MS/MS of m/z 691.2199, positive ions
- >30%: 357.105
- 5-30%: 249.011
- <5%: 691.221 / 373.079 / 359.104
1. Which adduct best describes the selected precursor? [2M+Na]+
2. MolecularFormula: C17H19FN2O2S
3. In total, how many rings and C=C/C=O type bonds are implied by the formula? 9
4. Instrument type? Bruker timsTOF Pro 2
5. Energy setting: 20 eV
6. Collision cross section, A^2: 255.0
